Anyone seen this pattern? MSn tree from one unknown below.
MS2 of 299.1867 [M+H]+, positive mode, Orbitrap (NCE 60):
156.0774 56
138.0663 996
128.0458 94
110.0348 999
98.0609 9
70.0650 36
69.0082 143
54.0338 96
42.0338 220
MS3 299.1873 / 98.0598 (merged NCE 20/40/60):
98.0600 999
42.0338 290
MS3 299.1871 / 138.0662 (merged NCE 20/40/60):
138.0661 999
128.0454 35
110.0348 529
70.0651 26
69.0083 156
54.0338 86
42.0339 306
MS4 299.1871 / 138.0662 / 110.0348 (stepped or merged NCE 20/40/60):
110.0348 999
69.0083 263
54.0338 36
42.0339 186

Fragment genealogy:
C17H23N4O+, minus C12H15N3 gives C5H8NO+
C17H23N4O+, minus C11H15N gives C6H8N3O+, minus C2H4 gives C4H4N3O+
Question: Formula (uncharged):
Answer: C17H22N4O
Question: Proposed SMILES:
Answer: CCn1nc(C)c(C(=O)N2CCCCCc3ccccc32)n1
